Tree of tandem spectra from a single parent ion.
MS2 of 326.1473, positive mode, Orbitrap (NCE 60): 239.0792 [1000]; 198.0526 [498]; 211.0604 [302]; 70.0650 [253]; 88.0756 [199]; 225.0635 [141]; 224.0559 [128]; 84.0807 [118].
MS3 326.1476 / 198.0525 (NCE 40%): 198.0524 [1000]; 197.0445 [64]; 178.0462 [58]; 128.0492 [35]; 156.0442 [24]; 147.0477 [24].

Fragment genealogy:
C16H19F3N3O+, minus C6H12N2O gives C10H7F3N+
Identify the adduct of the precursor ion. [M+H]+
Formula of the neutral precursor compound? C16H18F3N3O
Report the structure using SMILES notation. C1CN(CCO)CCN1c1ccnc2cc(C(F)(F)F)ccc12
